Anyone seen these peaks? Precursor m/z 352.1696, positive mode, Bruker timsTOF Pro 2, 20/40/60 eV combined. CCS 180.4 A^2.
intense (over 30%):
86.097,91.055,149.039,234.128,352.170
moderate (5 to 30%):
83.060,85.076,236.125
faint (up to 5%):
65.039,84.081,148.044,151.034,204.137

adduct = [M+H]+
formula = C17H25N3O3S
smiles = c1ccc(CC(=O)N2CCN(S(=O)(=O)N3CCCCC3)CC2)cc1
